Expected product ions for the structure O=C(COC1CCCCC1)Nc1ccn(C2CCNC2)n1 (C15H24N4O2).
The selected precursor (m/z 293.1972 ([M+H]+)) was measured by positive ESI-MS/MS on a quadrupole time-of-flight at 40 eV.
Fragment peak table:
70.0656: 100%
83.0860: 18%
84.0558: 13%
124.0508: 22%
142.0615: 34%
153.1135: 10%
163.0975: 11%
211.1195: 36%
Collision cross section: 179.7
